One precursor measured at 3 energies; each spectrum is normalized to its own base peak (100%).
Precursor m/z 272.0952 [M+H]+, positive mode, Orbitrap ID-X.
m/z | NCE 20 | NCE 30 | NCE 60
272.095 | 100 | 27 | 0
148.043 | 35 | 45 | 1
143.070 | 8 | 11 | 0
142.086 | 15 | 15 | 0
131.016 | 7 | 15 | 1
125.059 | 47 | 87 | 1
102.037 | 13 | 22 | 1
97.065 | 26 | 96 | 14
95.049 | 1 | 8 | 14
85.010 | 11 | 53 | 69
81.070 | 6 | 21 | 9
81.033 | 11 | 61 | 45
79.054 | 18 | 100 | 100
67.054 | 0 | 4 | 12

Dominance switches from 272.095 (C12H18NO4S+) to 79.054 (C6H7+) across the collision energy range.
Peak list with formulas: 148.043 C5H10NO2S+; 142.086 C7H12NO2+; 131.016 C5H7O2S+; 125.059 C7H9O2+; 102.037 C4H8NS+; 97.065 C6H9O+; 95.049 C6H7O+; 85.010 C4H5S+
Molecular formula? C12H17NO4S
Structural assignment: C1(C(=O)O)CC(NC(=O)C2CC3CCC2O3)CS1
